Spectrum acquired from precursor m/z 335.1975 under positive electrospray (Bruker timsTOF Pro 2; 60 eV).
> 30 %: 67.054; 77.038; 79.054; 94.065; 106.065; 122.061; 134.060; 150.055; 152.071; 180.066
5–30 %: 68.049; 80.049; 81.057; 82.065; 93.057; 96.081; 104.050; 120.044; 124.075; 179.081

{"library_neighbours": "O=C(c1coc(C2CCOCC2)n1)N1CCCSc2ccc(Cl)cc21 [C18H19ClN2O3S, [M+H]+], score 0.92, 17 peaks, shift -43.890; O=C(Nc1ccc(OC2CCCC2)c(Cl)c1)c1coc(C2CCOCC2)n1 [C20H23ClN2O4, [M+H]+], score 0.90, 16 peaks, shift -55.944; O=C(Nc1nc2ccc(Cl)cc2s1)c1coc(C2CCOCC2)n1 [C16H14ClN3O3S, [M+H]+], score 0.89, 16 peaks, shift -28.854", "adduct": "[M+H]+", "formula": "C18H26N2O4", "fragments": "152.071 C8H10NO2+; 150.055 C8H8NO2+; 122.061 C7H8NO+; 106.065 C7H8N+; 94.065 C6H8N+", "smiles": "O=C(c1coc(C2CCOCC2)n1)N1CCOCC(C2CCC2)C1"}
